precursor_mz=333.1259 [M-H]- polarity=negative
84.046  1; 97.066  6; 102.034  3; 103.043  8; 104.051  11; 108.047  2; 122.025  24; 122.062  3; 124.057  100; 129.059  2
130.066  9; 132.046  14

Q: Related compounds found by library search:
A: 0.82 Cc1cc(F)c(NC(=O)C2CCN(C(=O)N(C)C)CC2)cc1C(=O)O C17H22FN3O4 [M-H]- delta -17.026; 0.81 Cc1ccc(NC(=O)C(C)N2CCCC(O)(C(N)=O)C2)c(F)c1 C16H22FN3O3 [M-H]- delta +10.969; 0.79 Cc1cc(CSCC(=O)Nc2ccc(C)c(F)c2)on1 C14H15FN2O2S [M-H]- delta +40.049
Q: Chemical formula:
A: C17H19FN2O4
Q: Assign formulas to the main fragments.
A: 132.046 C8H6NO-; 130.066 C9H8N-; 124.057 C7H7FN-; 122.025 C6H4NO2-; 104.051 C7H6N-; 103.043 C7H5N-
Q: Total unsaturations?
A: 9
Q: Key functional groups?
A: carboxylic acid, amide, lactam, benzene ring, aryl fluoride
Q: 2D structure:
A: C1CC1(C(=O)O)C(=O)NC1CCCN(c2cc(C)ccc2F)C1=O
Q: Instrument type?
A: Bruker timsTOF Pro 2
Q: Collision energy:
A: 60 eV
Q: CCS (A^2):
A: 182.8
